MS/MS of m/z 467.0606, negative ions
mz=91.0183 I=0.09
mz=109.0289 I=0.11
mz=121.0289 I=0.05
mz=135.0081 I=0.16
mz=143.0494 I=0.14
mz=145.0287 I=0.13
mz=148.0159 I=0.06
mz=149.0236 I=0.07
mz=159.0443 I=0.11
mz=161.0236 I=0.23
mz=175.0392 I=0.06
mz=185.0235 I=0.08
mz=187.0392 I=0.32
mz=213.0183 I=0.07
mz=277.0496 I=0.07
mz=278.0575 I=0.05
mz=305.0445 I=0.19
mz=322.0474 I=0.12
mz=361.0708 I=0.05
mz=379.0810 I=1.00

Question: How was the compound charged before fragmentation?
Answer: [M-H]-
Question: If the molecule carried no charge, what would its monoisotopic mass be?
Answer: 468.0693
Question: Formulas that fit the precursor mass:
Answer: C15H21Cl2F3N2O7 (+0.2 ppm), C21H17F4N2O2PS (-1.2 ppm), C23H13ClN8S (+1.4 ppm), C17H17FN6O5S2 (-1.5 ppm), C23H16O11 (-3.0 ppm); 233 CHNOPSFCl formulas within 5 ppm
Question: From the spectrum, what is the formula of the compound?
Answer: C23H16O11
Question: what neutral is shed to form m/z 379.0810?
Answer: C2O4
Question: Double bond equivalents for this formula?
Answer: 16
Question: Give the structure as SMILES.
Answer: O=C(O)c1cc(=O)c2c(OCC(O)COc3cccc4oc(C(=O)O)cc(=O)c34)cccc2o1
Question: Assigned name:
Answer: cromolyn
Question: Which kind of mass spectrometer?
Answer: Orbitrap ID-X
Question: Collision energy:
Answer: stepped or merged NCE 20/30/60
